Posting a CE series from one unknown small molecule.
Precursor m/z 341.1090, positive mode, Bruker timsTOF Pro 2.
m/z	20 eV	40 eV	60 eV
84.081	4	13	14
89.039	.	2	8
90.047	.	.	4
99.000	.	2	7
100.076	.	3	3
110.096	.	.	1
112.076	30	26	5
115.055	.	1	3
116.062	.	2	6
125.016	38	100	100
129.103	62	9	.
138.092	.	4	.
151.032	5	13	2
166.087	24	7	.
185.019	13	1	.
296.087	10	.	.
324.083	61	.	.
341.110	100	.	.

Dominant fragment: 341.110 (C16H22ClN2O2S+) at low energy, 125.016 (C5H5N2S+) at high energy.
Question: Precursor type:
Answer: [M+H]+
Question: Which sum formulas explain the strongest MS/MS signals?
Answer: 324.083 C16H19ClNO2S+; 185.019 C9H10ClS+; 166.087 C9H12NO2+; 151.032 C7H7N2S+; 129.103 C6H13N2O+; 125.016 C5H5N2S+; 112.076 C6H10NO+; 84.081 C5H10N+
Question: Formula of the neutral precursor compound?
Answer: C16H21ClN2O2S
Question: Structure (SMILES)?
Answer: CC(SCc1cccc(Cl)c1)C(=O)N1CCCC(C(N)=O)C1
Question: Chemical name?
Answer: 1-(2-{[(3-chlorophenyl)methyl]sulfanyl}propanoyl)piperidine-3-carboxamide
